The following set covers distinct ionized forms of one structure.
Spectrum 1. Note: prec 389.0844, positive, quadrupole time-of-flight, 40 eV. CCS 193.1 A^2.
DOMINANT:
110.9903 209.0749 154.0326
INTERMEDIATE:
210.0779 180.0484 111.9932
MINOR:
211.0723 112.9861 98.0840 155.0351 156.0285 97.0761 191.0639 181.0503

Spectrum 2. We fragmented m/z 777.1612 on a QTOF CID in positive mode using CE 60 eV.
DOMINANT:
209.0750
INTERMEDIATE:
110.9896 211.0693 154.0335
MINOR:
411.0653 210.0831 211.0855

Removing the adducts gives 388.0771 from 389.0844 as [M+H]+; 388.0770 from 777.1612 as [2M+H]+.
{"formula": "C18H17ClN4O2S", "fragments": "from the [M+H]+ precursor, 209.0749 C10H13N2OS+; 180.0484 C9H10NOS+; 154.0326 C7H8NOS+; 110.9903 C5H3OS+; 98.0840 C5H10N2+", "smiles": "c1ccc(-c2nnc(CN3CCN(C(=O)c4cccs4)CC3)o2)c(Cl)c1", "name": "1-{[5-(2-chlorophenyl)-1,3,4-oxadiazol-2-yl]methyl}-4-(thiophene-2-carbonyl)piperazine"}
